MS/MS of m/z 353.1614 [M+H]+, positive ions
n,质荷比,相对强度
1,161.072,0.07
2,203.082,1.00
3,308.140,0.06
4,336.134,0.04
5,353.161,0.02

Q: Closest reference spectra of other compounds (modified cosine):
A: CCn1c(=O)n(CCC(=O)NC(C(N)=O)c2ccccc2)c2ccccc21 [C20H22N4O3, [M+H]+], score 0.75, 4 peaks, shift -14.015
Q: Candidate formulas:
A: C16H29FO3S2 (-0.3 ppm), C12H20N10OS (-0.3 ppm), C19H20N4O3 (+1.7 ppm), C14H29ClN4S2 (+5.4 ppm); 60 CHNOPSFCl formulas within 10 ppm
Q: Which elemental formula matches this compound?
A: C19H20N4O3
Q: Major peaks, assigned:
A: 308.140 C18H18N3O2+, 203.082 C11H11N2O2+, 161.072 C9H9N2O+
Q: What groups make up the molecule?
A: amide; benzene ring; imidazole
Q: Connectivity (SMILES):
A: c12ccccc1n(C)c(=O)n2CCC(=O)NC(C(N)=O)c1ccccc1
Q: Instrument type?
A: Bruker timsTOF Pro 2
Q: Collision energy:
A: 20 eV
Q: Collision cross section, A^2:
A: 185.4
